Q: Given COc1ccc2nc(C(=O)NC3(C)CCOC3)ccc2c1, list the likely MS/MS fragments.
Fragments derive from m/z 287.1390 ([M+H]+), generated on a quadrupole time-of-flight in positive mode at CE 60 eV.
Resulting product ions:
158.0608;1000 <C10H8NO+>
143.0374;333 <C9H5NO+>
115.0426;275 <C8H5N+>
103.0549;146
142.0535;113 <C9H6N2+>
77.0388;105 <C6H5+>
128.0503;79 <C9H6N+>
101.0392;58
CCS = 169.7
